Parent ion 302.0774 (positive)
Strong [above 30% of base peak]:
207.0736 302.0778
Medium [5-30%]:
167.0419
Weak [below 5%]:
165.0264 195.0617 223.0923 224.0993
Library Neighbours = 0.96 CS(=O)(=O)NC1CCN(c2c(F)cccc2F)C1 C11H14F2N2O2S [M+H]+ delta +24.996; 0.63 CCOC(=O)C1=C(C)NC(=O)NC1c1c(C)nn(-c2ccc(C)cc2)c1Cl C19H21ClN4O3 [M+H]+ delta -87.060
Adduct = [M+H]+
Candidate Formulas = C13H17FNO2PS (-0.1 ppm), C12H13F2N3O2S (+1.6 ppm), C9H11F4N3O4 (+5.2 ppm), C12H10F3N3O3 (+9.0 ppm), C14H12ClN5O (-9.7 ppm); 47 CHNOPSFCl formulas within 10 ppm
Formula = C12H13F2N3O2S
Groups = aniline nitrogen; nitrile; sulfonamide; benzene ring; pyrrolidine; aryl fluoride
Smiles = CS(=O)(=O)NC1CCN(c2c(F)cc(C#N)cc2F)C1
Instrument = Bruker timsTOF Pro 2
Collision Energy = 20 eV
Ccs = 161.9
